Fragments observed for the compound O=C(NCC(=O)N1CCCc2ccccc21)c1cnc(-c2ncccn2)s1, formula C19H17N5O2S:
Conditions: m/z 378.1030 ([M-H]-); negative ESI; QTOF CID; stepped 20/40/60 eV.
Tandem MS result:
(81.9943,17) C3NO2-,
(132.0816,11) C9H10N-,
(142.0446,14),
(162.0133,100) C7H4N3S-,
(201.0228,3) C9H5N4S-,
(215.0828,69) C12H11N2O2-,
(245.0138,22) C10H5N4O2S-,
(310.0800,24),
(378.1018,6) C19H16N5O2S-
Collision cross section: 195.8
